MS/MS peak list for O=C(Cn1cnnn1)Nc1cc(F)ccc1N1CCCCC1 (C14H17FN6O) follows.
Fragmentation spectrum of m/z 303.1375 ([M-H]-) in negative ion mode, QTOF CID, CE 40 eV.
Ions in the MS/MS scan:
High: 125.0513 [C6H6FN2-] 135.0369 [C7H4FN2-] 193.1153 [C11H14FN2-]
Mid: 191.0987 [C11H12FN2-] 275.1316
Low: 124.0429 [C6H5FN2-] 137.0513 [C7H6FN2-] 218.1099
